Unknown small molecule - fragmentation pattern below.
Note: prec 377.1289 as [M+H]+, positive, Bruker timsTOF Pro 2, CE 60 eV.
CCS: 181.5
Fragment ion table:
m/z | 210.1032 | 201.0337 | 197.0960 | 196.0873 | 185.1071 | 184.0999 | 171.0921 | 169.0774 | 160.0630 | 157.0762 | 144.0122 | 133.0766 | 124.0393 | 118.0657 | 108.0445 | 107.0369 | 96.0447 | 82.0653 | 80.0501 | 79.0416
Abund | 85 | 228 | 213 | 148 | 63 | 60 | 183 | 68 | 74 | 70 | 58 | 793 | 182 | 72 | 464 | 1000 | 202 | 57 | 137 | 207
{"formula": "C17H20N4O4S", "smiles": "CNS(=O)(=O)c1cc(C(=O)Nc2ccc3c(c2)CCN3C(C)=O)n(C)c1"}
